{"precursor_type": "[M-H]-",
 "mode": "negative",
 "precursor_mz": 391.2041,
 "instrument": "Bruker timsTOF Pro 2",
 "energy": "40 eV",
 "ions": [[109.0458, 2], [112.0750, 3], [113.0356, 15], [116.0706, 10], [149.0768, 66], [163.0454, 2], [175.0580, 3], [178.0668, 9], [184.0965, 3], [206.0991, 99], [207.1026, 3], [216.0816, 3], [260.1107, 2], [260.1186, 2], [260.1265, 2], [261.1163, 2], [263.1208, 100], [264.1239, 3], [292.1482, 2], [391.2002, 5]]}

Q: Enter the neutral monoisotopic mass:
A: 392.2111
Q: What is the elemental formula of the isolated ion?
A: C21H28FN2O4-
Q: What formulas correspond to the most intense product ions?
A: 178.0668 C10H9FNO-, 149.0768 C10H10F-, 116.0706 C5H10NO2-, 112.0750 C6H10NO-
Q: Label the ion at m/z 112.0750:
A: C6H10NO-
Q: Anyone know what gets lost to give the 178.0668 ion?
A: C11H19NO3
Q: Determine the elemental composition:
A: C21H29FN2O4
Q: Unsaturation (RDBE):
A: 8
Q: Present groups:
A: amide, alcohol, benzene ring, pyrrolidine, aryl fluoride
Q: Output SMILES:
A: CC(C)C(O)C(=O)NCC1(O)CCN(C(=O)C2(c3ccc(F)cc3)CCC2)C1
